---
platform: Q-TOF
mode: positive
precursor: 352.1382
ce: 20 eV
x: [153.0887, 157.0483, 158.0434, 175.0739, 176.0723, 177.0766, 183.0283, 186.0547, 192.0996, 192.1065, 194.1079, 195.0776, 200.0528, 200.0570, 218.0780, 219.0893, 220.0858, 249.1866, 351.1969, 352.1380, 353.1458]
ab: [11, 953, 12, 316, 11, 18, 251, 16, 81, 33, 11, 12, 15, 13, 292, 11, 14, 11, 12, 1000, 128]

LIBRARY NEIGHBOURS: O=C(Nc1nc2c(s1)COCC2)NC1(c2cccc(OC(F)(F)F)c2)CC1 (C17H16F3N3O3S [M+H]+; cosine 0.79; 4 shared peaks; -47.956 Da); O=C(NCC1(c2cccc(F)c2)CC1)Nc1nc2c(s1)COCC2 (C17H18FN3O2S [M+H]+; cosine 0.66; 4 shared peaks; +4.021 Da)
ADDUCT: [M+Na]+
FORMULA: C16H19N5O3
GROUPS: methoxy; urea; pyridine; furan
SMILES: CCc1ccc(C(COC)NC(=O)Nc2nnc3ccccn23)o1
